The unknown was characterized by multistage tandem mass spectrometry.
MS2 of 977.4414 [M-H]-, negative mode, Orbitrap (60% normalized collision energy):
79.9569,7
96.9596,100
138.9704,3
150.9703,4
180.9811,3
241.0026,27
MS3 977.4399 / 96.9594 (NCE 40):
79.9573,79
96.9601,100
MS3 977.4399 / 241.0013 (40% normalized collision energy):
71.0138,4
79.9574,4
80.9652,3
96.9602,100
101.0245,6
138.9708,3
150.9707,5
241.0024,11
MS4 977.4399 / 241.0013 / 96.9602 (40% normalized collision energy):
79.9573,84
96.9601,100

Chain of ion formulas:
C46H73O20S-, minus C46H72O16 gives HO4S-
C46H73O20S-, minus C40H64O12 gives C6H9O8S-, minus C6H8O4 gives HO4S-
Formula	C46H74O20S
Class	Prenol lipids
Np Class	Terpenoids; Triterpenoids; Dammarane and Protostane triterpenoids
Smiles	CC(C)=CC1COC23CC4(CO2)C(CCC2C5(C)CCC(OC6OCC(O)C(OC7OC(COS(=O)(=O)O)C(O)C(O)C7O)C6OC6OC(CO)C(O)C6O)C(C)(C)C5CCC24C)C3C1(C)O
Name	Bacopaside I
Main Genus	Bacopa
